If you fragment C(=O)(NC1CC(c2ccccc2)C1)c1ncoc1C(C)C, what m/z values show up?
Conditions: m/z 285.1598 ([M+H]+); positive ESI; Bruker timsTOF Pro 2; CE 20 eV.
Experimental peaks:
strong (>30%): 131.0859 [C10H11+]
medium (5-30%): 91.0547 [C7H7+] 138.0552 [C7H8NO2+] 155.0819 [C7H11N2O2+]
weak (<5%): 116.0622 [C9H8+] 129.0703 [C10H9+] 285.1600 [C17H21N2O2+]
Ion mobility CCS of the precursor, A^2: 241.5
